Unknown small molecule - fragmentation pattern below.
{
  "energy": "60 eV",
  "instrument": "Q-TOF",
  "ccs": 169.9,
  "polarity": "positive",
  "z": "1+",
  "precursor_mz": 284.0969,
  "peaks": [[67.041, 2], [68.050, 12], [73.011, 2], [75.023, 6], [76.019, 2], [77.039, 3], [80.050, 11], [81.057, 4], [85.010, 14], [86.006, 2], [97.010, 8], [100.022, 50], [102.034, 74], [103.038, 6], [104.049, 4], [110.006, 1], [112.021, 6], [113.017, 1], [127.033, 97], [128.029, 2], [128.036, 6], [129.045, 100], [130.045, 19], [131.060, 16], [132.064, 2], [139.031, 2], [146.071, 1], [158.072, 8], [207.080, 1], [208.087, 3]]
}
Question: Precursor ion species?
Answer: [M+H]+
Question: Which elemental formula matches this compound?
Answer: C14H13N5S
Question: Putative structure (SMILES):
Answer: n1c(N2CCc3nc(N)sc3C2)cnc2ccccc12
Question: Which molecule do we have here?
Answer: 5-(quinoxalin-2-yl)-4H,5H,6H,7H-[1,3]thiazolo[5,4-c]pyridin-2-amine
